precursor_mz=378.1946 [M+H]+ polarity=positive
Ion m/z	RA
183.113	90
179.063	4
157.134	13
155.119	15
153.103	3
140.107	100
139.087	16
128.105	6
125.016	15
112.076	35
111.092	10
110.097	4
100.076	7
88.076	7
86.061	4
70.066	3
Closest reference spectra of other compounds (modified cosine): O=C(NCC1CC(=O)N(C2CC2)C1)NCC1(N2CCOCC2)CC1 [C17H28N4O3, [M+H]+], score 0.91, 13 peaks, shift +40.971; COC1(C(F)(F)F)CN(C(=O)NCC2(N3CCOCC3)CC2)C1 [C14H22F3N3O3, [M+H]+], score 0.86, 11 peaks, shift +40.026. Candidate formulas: C20H28ClN3O2 (+0.8 ppm), C15H29Cl2N7 (+3.1 ppm), C15H28ClF4N3O (+4.3 ppm), C15H26ClF2N7 (-8.8 ppm); 60 CHNOPSFCl formulas within 10 ppm. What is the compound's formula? C20H28ClN3O2. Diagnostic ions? 125.016 = chlorobenzyl, 100.076 = methylene-morpholinium. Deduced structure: O=C(NCC1(c2ccc(Cl)cc2)CCC1)NCC1(N2CCOCC2)CC1. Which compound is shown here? 1-{[1-(4-chlorophenyl)cyclobutyl]methyl}-3-{[1-(morpholin-4-yl)cyclopropyl]methyl}urea. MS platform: Bruker timsTOF Pro 2. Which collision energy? 40 eV. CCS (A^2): 184.3.
